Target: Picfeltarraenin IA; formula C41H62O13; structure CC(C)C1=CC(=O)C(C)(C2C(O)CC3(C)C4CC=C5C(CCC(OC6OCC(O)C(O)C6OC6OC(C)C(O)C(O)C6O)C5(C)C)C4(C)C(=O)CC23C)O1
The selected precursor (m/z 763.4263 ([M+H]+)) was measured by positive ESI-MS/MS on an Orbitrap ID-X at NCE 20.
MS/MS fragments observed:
+++ (30-100%) at m/z 485.3256.
++ (5-30%) at m/z 309.2212 449.3048 467.3151.
+ (0-5%) at m/z 135.0799 175.1476 277.1432 431.2942.
